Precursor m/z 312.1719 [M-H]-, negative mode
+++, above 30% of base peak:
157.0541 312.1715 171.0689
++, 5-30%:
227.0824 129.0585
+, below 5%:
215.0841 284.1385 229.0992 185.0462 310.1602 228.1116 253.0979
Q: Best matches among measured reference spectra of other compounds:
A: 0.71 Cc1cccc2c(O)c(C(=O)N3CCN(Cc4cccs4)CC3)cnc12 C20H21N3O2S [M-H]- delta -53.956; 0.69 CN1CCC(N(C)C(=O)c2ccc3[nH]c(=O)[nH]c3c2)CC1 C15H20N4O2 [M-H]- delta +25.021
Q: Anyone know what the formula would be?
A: C18H23N3O2
Q: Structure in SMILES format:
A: Cc1cccc2c(O)c(C(=O)N(C)CC3CCCN3C)cnc12
Q: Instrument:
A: Bruker timsTOF Pro 2
Q: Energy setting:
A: 40 eV
Q: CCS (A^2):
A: 179.5
